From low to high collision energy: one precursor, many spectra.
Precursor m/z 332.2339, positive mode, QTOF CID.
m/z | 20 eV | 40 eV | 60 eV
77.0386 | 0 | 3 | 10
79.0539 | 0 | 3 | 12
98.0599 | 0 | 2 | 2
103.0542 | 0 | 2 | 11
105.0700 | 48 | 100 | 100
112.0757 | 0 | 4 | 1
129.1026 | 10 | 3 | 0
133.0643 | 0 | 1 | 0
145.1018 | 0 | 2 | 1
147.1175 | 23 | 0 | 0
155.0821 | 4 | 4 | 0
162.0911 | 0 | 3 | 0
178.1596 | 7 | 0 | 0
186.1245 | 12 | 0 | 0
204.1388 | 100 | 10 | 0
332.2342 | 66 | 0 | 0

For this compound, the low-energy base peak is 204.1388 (C13H18NO+) and the high-energy base peak is 105.0700 (C8H9+).
{"adduct": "[M+H]+", "fragments": "204.1388 C13H18NO+; 186.1245 C8H16N3O2+; 147.1175 C11H15+; 129.1026 C6H13N2O+; 105.0700 C8H9+; 103.0542 C8H7+; 79.0539 C6H7+", "formula": "C19H29N3O2", "smiles": "CCC(Cc1ccc(C)cc1)N(C)C(=O)NC1CCC(=O)N(C)C1"}
